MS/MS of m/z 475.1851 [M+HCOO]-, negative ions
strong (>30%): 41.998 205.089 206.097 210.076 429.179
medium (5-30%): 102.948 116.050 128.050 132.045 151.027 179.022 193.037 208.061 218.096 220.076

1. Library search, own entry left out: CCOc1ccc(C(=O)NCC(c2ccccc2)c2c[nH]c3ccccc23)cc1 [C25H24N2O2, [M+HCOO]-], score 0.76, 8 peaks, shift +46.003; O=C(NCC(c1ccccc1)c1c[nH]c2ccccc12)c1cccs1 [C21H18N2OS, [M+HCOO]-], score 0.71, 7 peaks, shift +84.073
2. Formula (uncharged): C26H26N2O4
3. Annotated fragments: 429.179 C26H25N2O4-; 210.076 C10H12NO4-; 41.998 CNO-
4. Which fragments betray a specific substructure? 41.998 = cyanate
5. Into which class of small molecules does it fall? Organoheterocyclic compounds / Indoles and derivatives
6. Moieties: amide; methoxy; benzene ring; indole
7. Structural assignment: COc1cc(C(=O)NCC(c2ccccc2)c2c[nH]c3ccccc23)cc(OC)c1OC
8. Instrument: Orbitrap ID-X, MSn scans merged into one pseudo-MS2
9. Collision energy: NCE 15/20/40/60 merged
